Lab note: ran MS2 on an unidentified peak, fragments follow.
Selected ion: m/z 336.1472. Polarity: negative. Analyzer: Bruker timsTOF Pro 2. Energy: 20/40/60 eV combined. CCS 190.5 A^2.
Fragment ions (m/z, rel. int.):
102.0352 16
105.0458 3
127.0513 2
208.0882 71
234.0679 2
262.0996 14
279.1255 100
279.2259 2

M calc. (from [M-H]-): 336.1472 + 1.0073 = 337.1545 Da
Taking C18H19N5O2 from the 38 candidates at 10 ppm (+1.8 ppm error, RDBE 12).
Can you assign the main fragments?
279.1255 C16H15N4O-, loss of C2H3NO
262.0996 C16H12N3O-, loss of C2H6N2O
208.0882 C13H10N3-, loss of C5H8N2O2
102.0352 C7H4N-, loss of C11H14N4O2
Matched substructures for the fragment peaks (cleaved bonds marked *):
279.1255 *NCCC(=O)Nc1ccc(-n2ncc3ccccc32)cc1
262.0996 *CCC(=O)Nc1ccc(-n2ncc3ccccc32)cc1
208.0882 *Nc1ccc(-n2ncc3ccccc32)cc1
Assigned: N-[4-(1H-indazol-1-yl)phenyl]-3-[(methylcarbamoyl)amino]propanamide / C18H19N5O2 / CNC(=O)NCCC(=O)Nc1ccc(-n2ncc3ccccc32)cc1
